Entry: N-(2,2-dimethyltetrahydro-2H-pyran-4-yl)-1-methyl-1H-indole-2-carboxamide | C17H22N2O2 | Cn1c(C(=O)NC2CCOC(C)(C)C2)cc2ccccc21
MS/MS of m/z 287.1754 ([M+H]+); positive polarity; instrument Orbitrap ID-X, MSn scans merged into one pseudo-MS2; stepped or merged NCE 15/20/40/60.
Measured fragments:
55.0541 170 C4H7+
89.0384 255
91.0542 332
95.0854 436 C7H11+
117.0572 407 C8H7N+
132.0807 999 C9H10N+
158.0599 338 C10H8NO+
175.0866 503 C10H11N2O+
